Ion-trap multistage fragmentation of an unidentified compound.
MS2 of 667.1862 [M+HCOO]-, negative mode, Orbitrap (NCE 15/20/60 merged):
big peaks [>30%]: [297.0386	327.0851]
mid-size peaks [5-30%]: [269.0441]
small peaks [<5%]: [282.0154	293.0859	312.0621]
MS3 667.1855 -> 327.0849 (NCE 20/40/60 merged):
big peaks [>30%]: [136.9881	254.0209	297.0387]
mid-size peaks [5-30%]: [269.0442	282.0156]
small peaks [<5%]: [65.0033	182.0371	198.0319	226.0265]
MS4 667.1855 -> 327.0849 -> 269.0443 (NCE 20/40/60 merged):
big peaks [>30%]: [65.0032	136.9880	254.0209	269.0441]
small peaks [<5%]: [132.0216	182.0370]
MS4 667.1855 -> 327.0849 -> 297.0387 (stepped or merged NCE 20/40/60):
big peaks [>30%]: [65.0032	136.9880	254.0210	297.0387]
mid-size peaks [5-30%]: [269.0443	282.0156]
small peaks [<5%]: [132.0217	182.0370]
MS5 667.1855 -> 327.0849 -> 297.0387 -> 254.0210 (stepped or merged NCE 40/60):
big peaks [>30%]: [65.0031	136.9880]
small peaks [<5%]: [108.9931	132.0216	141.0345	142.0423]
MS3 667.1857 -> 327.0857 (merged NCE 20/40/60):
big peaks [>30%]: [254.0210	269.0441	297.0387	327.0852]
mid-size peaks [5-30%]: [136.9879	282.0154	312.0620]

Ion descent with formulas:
C30H35O17- -(C12H20O11)-> C18H15O6- -(C3H6O)-> C15H9O5-
C30H35O17- -(C12H20O11)-> C18H15O6- -(C2H6)-> C16H9O6- -(C2H3O)-> C14H6O5-
Formula	C29H34O15
Class	Isoflavonoid O-glycosides
Smiles	COc1ccc(-c2coc3c(OC)c(OC)cc(OC4OC(CO)C(O)C(O)C4OC4OCC(O)C(O)C4O)c3c2=O)cc1
